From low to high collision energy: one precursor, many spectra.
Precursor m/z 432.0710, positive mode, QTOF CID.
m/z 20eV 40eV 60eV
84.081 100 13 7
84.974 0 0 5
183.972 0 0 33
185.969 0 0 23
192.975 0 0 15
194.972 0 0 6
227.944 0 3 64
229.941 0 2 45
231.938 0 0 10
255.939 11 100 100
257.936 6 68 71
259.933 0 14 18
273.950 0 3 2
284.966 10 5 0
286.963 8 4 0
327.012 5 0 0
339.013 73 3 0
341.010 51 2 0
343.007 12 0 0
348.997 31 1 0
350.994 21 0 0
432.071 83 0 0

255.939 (C10H4Cl2NOS+) becomes the base peak at high energy, while 84.081 (C5H10N+) holds that role at low energy.
1. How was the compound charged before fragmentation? [M+H]+
2. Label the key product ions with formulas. 339.013 C15H13Cl2N2OS+; 284.966 C11H7Cl2N2OS+; 255.939 C10H4Cl2NOS+; 227.944 C9H4Cl2NS+; 192.975 C9H4ClNS+; 84.081 C5H10N+
3. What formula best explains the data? C21H19Cl2N3OS
4. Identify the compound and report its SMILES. O=C(c1csc(-c2ccc(Cl)c(Cl)c2)n1)N1CCC(Nc2ccccc2)CC1
